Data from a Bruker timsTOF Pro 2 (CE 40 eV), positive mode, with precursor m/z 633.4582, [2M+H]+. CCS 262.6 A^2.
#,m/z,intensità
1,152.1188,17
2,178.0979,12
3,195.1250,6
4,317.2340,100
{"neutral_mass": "316.2263", "formula": "C18H28N4O", "fragments": "317.2340 C18H29N4O+, 178.0979 C9H12N3O+, 152.1188 C8H14N3+", "name": "N-({[1,1'-bi(cyclobutane)]-1-yl}methyl)-3-(1-methyl-1H-pyrazol-4-yl)pyrrolidine-1-carboxamide", "smiles": "Cn1cc(C2CCN(C(=O)NCC3(C4CCC4)CCC3)C2)cn1"}
